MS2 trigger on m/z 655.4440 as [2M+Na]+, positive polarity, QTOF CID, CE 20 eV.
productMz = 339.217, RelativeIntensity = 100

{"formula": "C18H28N4O"}
